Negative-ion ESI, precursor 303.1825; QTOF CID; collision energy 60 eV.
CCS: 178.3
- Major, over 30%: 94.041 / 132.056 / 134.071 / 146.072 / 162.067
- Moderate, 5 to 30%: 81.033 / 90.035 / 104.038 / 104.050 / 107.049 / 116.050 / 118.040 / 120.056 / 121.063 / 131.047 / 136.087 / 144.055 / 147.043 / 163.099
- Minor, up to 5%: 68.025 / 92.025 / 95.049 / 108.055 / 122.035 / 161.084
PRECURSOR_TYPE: [M-H]-. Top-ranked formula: C16H24N4O2. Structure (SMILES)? CC(C(=O)NCC1CC(c2nnc[nH]2)CC1O)=C1CCCC1.
